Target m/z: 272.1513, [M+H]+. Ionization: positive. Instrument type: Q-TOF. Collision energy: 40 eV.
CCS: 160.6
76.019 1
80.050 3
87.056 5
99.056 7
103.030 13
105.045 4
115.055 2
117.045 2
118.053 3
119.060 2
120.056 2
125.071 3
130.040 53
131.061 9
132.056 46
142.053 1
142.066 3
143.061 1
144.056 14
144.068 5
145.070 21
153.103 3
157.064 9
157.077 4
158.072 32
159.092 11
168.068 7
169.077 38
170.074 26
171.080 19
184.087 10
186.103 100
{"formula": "C14H17N5O", "fragments": "186.103 C11H12N3+; 169.077 C11H9N2+; 158.072 C9H8N3+; 132.056 C7H6N3+; 130.040 C7H4N3+", "groups": "nitrile; urea; pyridine; piperidine", "smiles": "N#Cc1ccncc1N1CCCC(N2CCNC2=O)C1"}
